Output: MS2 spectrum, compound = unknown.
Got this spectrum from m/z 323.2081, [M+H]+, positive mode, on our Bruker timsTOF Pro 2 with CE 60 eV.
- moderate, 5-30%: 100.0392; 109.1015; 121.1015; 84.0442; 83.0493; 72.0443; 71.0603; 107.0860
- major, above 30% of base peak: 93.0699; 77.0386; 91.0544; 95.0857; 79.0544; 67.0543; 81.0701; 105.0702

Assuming [M+H]+, subtracting the adduct gives 323.2081 - 1.0073 = 322.2008 Da for the neutral.
Of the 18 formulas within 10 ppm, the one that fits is C16H26N4O3 (+1.0 ppm, RDBE 6).
Fragment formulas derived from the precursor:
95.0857 C7H11+, loss of C9H16N4O3
93.0699 C7H9+, loss of C9H18N4O3
91.0544 C7H7+, loss of C9H20N4O3
81.0701 C6H9+, loss of C10H18N4O3
79.0544 C6H7+, loss of C10H20N4O3
77.0386 C6H5+, loss of C10H22N4O3
67.0543 C5H7+, loss of C11H20N4O3
These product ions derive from CC1N(C(=O)CCc2nc(N(C)C)no2)CCC12CCOCC2, molecular formula C16H26N4O3.
